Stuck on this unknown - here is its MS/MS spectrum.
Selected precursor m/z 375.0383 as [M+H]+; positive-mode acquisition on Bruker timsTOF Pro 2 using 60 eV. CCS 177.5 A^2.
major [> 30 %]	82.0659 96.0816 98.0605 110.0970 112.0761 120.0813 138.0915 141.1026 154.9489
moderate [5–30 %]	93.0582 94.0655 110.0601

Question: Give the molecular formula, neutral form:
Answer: C14H19BrN2O3S
Question: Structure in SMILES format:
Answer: NC(=O)C1CCN(CCS(=O)(=O)c2ccc(Br)cc2)CC1
